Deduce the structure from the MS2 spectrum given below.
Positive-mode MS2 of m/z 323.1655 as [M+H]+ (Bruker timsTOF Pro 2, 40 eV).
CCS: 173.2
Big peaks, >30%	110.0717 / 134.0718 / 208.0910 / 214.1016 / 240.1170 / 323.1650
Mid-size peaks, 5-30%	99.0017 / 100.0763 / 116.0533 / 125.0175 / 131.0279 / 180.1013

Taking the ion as [M+H]+, the neutral mass is 323.1655 - 1.0073 = 322.1582 Da.
Got 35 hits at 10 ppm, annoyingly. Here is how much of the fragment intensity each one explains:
C11H23FN6O2S -1.6 ppm, 69%
C14H22N6OS +2.0 ppm, 100%
C12H27N4O2PS -3.1 ppm, 69%
The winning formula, C14H22N6OS, shows a +2.0 ppm deviation and RDBE 7.
Interpretation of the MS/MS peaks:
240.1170 C11H18N3OS+, loss of C3H5N3
214.1016 C9H16N3OS+, loss of C5H7N3
208.0910 C10H14N3S+, loss of C4H9N3O
180.1013 C8H12N4O+, loss of C6H11N2S
134.0718 C7H8N3+, loss of C7H15N3OS
125.0175 C5H5N2S+, loss of C9H18N4O
110.0717 C5H8N3+, loss of C9H15N3OS
Compound: 3-tert-butyl-5-[(2S,4R)-4-methoxy-2-(3-methyl-1H-1,2,4-triazol-5-yl)pyrrolidin-1-yl]-1,2,4-thiadiazole. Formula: C14H22N6OS. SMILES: COC1CC(c2nc(C)n[nH]2)N(c2nc(C(C)(C)C)ns2)C1.
